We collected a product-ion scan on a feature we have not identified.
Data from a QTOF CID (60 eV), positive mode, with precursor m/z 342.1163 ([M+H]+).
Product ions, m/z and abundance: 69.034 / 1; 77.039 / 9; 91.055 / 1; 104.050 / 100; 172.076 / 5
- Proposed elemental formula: C19H19NO3S
- SMILES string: COc1cccc(CS(=O)Cc2nc(-c3ccccc3)oc2C)c1
